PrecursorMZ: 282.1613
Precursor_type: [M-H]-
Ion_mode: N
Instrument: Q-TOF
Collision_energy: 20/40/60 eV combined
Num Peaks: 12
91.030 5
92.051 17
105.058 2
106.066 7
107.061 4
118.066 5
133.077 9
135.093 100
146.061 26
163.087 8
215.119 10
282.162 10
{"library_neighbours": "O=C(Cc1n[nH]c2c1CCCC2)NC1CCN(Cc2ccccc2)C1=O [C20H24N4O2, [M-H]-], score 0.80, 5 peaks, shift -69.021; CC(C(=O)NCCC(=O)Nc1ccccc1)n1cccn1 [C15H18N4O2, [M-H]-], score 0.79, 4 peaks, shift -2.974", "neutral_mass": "283.1685", "formula": "C17H21N3O", "precursor_ion": "C17H20N3O-", "fragments": "215.119 C13H15N2O-; 163.087 C9H11N2O-; 146.061 C9H8NO-; 135.093 C8H11N2-; 133.077 C8H9N2-; 106.066 C7H8N-; 92.051 C6H6N-; 91.030 C5H3N2-", "rdbe": "9", "smiles": "O=C(CCN1CCCC1c1ccc[nH]1)Nc1ccccc1", "name": "N-phenyl-3-[2-(1H-pyrrol-2-yl)pyrrolidin-1-yl]propanamide"}
